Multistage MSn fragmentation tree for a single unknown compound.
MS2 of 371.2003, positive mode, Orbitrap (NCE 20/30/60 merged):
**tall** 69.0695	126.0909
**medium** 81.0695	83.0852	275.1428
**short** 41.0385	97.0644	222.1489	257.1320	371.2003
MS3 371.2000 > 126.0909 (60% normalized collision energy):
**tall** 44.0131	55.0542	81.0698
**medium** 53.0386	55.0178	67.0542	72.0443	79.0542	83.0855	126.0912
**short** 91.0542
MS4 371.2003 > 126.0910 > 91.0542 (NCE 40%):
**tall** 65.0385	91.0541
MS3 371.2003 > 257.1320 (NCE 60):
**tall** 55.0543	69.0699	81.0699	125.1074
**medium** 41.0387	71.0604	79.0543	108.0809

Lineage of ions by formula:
C18H31N2O4S+ -(C11H19NO3S)-> C7H12NO+ -(H5NO)-> C7H7+
C18H31N2O4S+ -(C6H10O2)-> C12H21N2O2S+
ADDUCT: [M+H]+
FORMULA: C18H30N2O4S
SMILES: C(C1CCC1)S(=O)(=O)NC(=O)C1CCC(NC(=O)C2CCCC2)CC1
NAME: N-cyclobutylmethanesulfonyl-4-cyclopentaneamidocyclohexane-1-carboxamide
